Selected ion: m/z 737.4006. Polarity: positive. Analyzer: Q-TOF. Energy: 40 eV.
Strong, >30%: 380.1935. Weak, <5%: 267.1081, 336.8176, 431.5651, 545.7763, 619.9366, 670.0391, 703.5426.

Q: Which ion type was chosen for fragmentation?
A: [2M+Na]+
Q: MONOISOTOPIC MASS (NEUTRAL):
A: 357.2052
Q: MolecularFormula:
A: C20H27N3O3
